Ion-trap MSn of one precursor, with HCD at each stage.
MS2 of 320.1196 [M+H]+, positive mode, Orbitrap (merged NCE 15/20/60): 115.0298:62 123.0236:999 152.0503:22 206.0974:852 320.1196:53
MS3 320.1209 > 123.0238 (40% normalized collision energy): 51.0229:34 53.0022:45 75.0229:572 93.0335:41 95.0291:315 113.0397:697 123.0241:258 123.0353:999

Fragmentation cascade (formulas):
C16H16F2N3O2+ -(C9H12FN3O)-> C7H4FO+
Formula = C16H15F2N3O2
Smiles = O=C(c1ccccc1F)N1CCC(Oc2ncc(F)cn2)CC1
